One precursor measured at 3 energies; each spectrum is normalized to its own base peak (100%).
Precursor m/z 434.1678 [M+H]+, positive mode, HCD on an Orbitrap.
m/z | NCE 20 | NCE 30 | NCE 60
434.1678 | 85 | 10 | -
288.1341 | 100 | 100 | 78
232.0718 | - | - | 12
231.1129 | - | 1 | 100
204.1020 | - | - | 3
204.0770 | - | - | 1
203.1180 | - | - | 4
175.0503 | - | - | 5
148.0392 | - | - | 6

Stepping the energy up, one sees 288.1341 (C15H18N3O3+) lose its lead to 231.1129 (C13H15N2O2+).
Question: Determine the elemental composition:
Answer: C22H22F3N3O3
Question: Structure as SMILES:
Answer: Cn1c2c(c(=O)n(C)c1=O)C(c1ccc(C(F)(F)F)cc1)C1=C(CC(C)(C)CC1=O)N2
